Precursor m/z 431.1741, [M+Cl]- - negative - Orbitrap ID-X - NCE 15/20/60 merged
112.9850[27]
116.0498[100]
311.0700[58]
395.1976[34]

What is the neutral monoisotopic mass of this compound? 396.2049. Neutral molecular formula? C23H28N2O4. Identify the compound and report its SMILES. COc1ccccc1OC(C)C(=O)Nc1cccc(C(=O)N2CCC(C)CC2)c1.
